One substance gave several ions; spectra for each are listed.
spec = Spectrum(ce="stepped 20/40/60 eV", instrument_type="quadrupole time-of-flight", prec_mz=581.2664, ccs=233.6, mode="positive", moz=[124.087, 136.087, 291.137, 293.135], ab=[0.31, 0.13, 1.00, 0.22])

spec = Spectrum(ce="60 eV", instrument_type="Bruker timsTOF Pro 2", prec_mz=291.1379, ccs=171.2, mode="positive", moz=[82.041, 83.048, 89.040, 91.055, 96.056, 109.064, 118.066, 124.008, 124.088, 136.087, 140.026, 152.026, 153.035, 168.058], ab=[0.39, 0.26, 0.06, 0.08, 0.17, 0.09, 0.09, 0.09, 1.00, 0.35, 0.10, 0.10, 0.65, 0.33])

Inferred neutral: 290.1296 from 581.2664 as [2M+H]+; 290.1306 from 291.1379 as [M+H]+
Give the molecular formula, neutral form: C15H19ClN4
Identify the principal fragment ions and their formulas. from the [2M+H]+ precursor, 291.137 C15H20ClN4+, 136.087 C7H10N3+, 124.087 C6H10N3+
Annotation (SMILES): CCc1ccc(NCc2nnc3n2CCCC3)cc1Cl
Assigned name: 3-chloro-4-ethyl-N-({5H,6H,7H,8H-[1,2,4]triazolo[4,3-a]pyridin-3-yl}methyl)aniline
